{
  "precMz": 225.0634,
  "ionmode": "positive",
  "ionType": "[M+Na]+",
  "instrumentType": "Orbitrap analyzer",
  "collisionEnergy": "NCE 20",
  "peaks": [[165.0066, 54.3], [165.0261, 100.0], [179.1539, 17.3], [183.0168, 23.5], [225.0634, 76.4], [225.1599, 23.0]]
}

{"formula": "C11H10N2O2", "smiles": "Cc1cc(C(=O)O)nn1-c1ccccc1"}
